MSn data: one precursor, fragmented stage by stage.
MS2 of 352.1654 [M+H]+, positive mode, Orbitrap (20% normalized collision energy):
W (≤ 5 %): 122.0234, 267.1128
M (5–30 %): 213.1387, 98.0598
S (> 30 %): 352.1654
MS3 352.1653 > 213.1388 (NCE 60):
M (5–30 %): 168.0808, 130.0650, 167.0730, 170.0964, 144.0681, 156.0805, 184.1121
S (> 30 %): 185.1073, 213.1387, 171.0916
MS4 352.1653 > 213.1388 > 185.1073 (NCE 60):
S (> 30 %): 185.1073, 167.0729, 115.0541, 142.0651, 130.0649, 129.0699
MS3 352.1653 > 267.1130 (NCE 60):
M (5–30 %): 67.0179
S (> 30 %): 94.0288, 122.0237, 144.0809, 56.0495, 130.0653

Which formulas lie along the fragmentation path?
C20H22N3O3+ -(C6H5NO3)-> C14H17N2+ -(C2H4)-> C12H13N2+
C20H22N3O3+ -(C4H7NO)-> C16H15N2O2+
Formula	C20H21N3O3
Smiles	O=C1CCCN1CCC1CN(C(=O)c2cc[nH]c(=O)c2)c2ccccc21
